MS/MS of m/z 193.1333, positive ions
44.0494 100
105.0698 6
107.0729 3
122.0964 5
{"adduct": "[M+H]+", "neutral_mass": "192.1263", "candidate_formulas": "C11H16N2O (-1.2 ppm)", "formula": "C11H16N2O", "fragments": "122.0964 C8H12N+; 107.0729 C7H9N+; 105.0698 C8H9+; 44.0494 C2H6N+", "smiles": "Cc1cccc(C)c1NC(=O)C(C)N", "name": "tocainide", "instrument": "Orbitrap ID-X", "collision_energy": "NCE 60%"}
